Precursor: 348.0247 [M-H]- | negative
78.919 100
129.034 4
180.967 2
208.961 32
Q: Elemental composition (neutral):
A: C16H16BrNO3
Q: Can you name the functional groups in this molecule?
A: amide; benzene ring; furan; aryl bromide
Q: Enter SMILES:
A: C1CC(NC(=O)c2oc3ccc(Br)cc3c2C)C(C=C)O1
Q: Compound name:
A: rac-5-bromo-N-[(2R,3S)-2-ethenyloxolan-3-yl]-3-methyl-1-benzofuran-2-carboxamide
Q: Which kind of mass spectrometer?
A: Bruker timsTOF Pro 2
Q: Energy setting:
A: 40 eV
Q: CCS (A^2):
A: 177.5
